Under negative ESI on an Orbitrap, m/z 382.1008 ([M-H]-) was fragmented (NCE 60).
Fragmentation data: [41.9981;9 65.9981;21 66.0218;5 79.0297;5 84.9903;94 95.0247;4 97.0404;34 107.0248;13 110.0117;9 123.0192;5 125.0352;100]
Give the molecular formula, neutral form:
C17H16F3N3O4
Proposed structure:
COC(=O)c1cnn(CC(=O)NC2(c3ccc(OC(F)(F)F)cc3)CC2)c1
